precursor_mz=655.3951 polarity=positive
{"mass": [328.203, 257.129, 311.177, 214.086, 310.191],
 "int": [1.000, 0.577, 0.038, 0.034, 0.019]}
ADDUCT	[2M+H]+
FORMULA	C19H25N3O2
SMILES	CC(C)c1oc(-c2ccccc2)nc1C(=O)N1CCNC(C)(C)C1
INSTRUMENT	Bruker timsTOF Pro 2
COLLISION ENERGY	stepped 20/40/60 eV
CCS	273.2
